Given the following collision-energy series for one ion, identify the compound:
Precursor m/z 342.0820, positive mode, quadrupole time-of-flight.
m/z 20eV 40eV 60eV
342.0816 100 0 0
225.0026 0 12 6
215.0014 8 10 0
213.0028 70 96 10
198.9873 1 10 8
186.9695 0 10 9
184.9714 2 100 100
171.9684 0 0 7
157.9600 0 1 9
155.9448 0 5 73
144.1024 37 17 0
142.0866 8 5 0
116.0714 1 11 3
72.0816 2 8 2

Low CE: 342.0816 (C14H21BrN3O2+) most intense. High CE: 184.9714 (C6H6BrN2+) most intense.
Question: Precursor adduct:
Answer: [M+H]+
Question: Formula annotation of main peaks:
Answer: 225.0026 C9H10BrN2+; 213.0028 C8H10BrN2+; 184.9714 C6H6BrN2+; 155.9448 C5H3BrN+; 144.1024 C7H14NO2+; 116.0714 C5H10NO2+
Question: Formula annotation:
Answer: C14H20BrN3O2
Question: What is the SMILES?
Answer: CCOC(=O)CN1CCCN(c2ccc(Br)cn2)CC1
